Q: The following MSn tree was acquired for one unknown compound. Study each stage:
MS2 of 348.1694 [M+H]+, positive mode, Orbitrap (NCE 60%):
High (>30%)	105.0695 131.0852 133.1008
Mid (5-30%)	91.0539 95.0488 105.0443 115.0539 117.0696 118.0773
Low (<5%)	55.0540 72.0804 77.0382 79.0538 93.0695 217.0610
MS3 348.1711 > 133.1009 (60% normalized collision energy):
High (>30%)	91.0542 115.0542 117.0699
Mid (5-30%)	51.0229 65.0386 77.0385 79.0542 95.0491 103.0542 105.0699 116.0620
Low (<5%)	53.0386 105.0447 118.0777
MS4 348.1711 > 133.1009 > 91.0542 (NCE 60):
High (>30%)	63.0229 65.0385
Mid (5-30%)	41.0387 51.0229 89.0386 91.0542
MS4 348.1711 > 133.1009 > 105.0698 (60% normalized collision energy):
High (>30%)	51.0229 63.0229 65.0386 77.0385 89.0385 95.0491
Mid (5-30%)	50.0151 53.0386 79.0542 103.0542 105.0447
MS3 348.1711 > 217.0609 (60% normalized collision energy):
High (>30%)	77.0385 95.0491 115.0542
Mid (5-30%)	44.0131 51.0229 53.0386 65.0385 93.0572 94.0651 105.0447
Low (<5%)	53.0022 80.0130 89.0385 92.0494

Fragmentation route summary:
C21H22N3O2+ -(C11H9N3O2)-> C10H13+ -(C3H6)-> C7H7+
C21H22N3O2+ -(C11H9N3O2)-> C10H13+ -(C2H4)-> C8H9+
1. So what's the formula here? C21H21N3O2
2. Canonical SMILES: N(C(=O)c1ccc(=O)n(-c2ccccc2)n1)C(C)c1cc(C)cc(C)c1
